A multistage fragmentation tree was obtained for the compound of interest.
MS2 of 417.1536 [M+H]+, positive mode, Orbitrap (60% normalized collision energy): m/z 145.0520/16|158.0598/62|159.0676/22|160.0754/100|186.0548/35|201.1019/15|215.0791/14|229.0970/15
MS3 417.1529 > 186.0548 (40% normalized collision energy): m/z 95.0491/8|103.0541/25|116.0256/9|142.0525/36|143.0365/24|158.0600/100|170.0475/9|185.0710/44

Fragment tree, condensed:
C21H20F3N4O2+ -(C10H12F3N3)-> C11H8NO2+
FORMULA	C21H19F3N4O2
SMILES	COc1ccc2nccc(C(=O)N3CCN(c4ccc(C(F)(F)F)cn4)CC3)c2c1
